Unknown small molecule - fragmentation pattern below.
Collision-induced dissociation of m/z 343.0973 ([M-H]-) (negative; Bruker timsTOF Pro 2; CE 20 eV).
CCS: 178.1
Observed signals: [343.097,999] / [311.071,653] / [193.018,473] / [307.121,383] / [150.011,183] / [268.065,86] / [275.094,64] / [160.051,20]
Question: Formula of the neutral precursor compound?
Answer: C17H17ClN4O2
Question: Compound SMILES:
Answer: COC1CC(c2ncc[nH]2)N(C(=O)c2[nH]c3ccccc3c2Cl)C1
Question: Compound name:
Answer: 3-chloro-2-[(4R)-2-(1H-imidazol-2-yl)-4-methoxypyrrolidine-1-carbonyl]-1H-indole
